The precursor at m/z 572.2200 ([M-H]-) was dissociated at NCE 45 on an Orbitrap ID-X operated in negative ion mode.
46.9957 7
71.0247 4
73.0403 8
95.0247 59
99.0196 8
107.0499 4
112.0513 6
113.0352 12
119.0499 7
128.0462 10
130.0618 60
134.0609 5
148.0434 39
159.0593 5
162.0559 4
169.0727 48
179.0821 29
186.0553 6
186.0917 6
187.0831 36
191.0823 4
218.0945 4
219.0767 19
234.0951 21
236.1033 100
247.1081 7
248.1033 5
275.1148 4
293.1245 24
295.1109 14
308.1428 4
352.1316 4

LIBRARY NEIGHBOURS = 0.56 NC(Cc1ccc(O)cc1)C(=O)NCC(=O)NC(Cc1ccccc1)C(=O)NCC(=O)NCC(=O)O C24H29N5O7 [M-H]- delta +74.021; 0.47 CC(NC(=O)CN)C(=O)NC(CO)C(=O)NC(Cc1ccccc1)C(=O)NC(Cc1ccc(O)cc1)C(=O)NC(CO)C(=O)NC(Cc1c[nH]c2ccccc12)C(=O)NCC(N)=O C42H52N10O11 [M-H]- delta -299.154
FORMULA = C27H35N5O7S
FRAGMENTS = 236.1033 C11H14N3O3-; 130.0618 C4H8N3O2-; 95.0247 C4H3N2O-
CLASS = Organic acids and derivatives > Carboxylic acids and derivatives > Amino acids, peptides, and analogues
NP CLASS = Amino acids and Peptides; Small peptides; Tripeptides
GROUPS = carboxylic acid; amide; phenol; primary amine; thioether; benzene ring
NAME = MET-enkephalin
SMILES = O=C(NC(CCSC)C(=O)O)C(Cc1ccccc1)NC(=O)CNC(=O)CNC(=O)C(N)Cc1ccc(O)cc1
REPORTED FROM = Mytilus edulis
